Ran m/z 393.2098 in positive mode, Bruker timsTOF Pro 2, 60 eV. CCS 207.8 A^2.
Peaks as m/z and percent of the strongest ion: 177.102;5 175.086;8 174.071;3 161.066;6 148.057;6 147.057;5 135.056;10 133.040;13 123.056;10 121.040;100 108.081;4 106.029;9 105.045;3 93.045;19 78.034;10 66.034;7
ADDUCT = [M+H]+
FORMULA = C23H25FN4O
GROUPS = amide, benzene ring, pyridine, indole, piperidine, aryl fluoride
SMILES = O=C(c1ccc(NCC2CC2)nc1)N1CCC(c2c[nH]c3cc(F)ccc23)CC1
